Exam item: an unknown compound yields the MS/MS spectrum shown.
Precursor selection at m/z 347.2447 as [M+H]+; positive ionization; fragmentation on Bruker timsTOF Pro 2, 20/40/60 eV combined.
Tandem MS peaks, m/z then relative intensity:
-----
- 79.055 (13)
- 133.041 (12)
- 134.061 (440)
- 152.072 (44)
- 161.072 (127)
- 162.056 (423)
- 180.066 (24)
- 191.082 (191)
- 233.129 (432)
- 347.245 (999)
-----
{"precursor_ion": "C19H31N4O2+", "formula": "C19H30N4O2", "rdbe": "7", "smiles": "CCN1CCN(CC(C)CNC(=O)c2cc3c(cn2)OCCC3)CC1"}
